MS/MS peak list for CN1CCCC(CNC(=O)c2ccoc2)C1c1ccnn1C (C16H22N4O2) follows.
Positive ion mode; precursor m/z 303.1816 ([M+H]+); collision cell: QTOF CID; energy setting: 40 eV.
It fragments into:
95.013:100 C5H3O2+;95.061:17 C5H7N2+;96.081:7 C6H10N+;97.089:7 C6H11N+;110.097:72 C7H12N+;135.093:19 C8H11N2+;149.108:26 C9H13N2+;161.108:11 C10H13N2+
